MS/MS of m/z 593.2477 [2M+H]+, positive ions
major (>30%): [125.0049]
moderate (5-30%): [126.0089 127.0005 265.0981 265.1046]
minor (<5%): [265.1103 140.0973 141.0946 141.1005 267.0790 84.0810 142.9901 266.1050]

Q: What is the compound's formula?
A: C14H20N2O3S
Q: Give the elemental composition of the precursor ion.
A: C28H41N4O6S2+
Q: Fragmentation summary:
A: 125.0049 C6H5OS+
Q: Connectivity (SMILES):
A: COCCN1CCCN(C(=O)c2cscc2C)CC1=O
Q: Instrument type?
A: Bruker timsTOF Pro 2
Q: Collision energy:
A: 60 eV
Q: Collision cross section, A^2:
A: 228.4
